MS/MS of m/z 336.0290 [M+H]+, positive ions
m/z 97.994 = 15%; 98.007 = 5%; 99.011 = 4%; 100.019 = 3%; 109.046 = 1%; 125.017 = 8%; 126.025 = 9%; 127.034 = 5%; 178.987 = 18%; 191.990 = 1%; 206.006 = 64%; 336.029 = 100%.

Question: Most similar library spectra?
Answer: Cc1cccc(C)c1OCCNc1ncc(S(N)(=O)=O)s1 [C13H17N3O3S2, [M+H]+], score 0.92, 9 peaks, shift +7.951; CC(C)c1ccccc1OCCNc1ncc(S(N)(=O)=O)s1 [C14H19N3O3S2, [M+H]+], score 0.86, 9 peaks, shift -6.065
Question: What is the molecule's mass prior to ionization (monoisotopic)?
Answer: 335.0210
Question: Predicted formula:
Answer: C11H11F2N3O3S2
Question: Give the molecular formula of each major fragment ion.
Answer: 126.025 C5H6N2S+
Question: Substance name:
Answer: 2-{[2-(3,4-difluorophenoxy)ethyl]amino}-1,3-thiazole-5-sulfonamide
Question: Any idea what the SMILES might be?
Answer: NS(=O)(=O)c1cnc(NCCOc2ccc(F)c(F)c2)s1
Question: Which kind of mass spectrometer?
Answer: Bruker timsTOF Pro 2
Question: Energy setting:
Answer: 20/40/60 eV combined
Question: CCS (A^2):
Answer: 176.8
